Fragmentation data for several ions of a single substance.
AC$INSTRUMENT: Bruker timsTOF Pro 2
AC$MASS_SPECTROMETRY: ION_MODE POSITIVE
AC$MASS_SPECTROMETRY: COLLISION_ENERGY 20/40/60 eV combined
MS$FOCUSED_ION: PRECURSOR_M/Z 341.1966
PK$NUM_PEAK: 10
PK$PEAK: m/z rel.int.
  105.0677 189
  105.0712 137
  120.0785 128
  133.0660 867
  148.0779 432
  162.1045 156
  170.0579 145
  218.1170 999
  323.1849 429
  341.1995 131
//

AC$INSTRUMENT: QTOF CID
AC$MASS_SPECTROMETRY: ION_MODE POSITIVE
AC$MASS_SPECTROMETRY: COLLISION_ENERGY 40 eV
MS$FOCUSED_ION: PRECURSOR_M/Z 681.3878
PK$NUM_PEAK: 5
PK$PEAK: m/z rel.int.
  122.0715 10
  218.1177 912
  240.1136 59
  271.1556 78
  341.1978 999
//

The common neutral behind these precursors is 340.1893 from 341.1966 as [M+H]+; 340.1903 from 681.3878 as [2M+H]+.
Proposed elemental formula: C19H24N4O2
Main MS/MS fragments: from the [M+H]+ precursor, 218.1170 C13H16NO2+, 148.0779 C9H10NO+, 133.0660 C9H9O+, 105.0712 C8H9+
Enter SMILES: CC(C)C(=O)N(C)Cc1ccc(C(=O)N2CCc3[nH]ncc3C2)cc1
